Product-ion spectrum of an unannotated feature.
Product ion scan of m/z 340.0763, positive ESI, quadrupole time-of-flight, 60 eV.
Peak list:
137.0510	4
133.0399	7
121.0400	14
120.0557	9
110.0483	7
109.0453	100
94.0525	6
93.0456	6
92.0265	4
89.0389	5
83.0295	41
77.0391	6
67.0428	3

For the [M+H]+ case the neutral comes to 340.0763 - 1.0073 = 339.0690 Da.
Accurate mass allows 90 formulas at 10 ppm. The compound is C14H14FN3O4S (+0.3 ppm, 9 rings plus double bonds).
Observed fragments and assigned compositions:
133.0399 C7H5N2O+, loss of C7H10FNO3S
121.0400 C6H5N2O+, loss of C8H10FNO3S
120.0557 C6H6N3+, loss of C8H9FO4S
109.0453 C7H6F+, loss of C7H9N3O4S; fluorobenzyl
94.0525 C5H6N2+, loss of C9H9FNO4S
89.0389 C7H5+, loss of C7H10FN3O4S
77.0391 C6H5+, loss of C8H10FN3O4S; phenyl
Hence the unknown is Cc1ccc(S(=O)(=O)N2CC(c3cc(C(=O)O)[nH]n3)C2)cc1F, corresponding to C14H14FN3O4S.
